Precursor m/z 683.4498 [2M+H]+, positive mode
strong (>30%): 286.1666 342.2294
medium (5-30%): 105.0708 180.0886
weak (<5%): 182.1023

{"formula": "C19H27N5O", "precursor_ion": "C38H55N10O2+", "smiles": "Cc1ccccc1CN1CCN(C(=O)c2ncn(C(C)(C)C)n2)CC1", "instrument": "Bruker timsTOF Pro 2", "collision_energy": "stepped 20/40/60 eV", "ccs": "284.0"}
